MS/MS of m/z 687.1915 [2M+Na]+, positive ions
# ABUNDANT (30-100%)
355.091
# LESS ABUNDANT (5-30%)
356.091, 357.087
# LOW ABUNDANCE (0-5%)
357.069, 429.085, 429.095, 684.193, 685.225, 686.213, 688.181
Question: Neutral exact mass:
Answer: 332.0995
Question: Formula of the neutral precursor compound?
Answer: C17H17FN2O2S
Question: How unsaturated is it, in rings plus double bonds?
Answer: 10
Question: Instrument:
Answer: Bruker timsTOF Pro 2
Question: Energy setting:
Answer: 20 eV
Question: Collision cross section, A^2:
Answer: 241.2
